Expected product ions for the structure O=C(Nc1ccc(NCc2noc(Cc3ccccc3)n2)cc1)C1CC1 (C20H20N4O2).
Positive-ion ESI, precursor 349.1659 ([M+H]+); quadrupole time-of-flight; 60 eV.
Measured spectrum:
Peak m/z	91.0544	119.0607	121.0764	134.0716	135.0557	146.0715	160.0510	202.0981
Relative intensity	0.76	0.19	0.20	0.48	0.14	1.00	0.19	0.62
ion	C7H7+	C7H7N2+	C7H9N2+	-	C7H7N2O+	C8H8N3+	-	-
CCS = 194.4
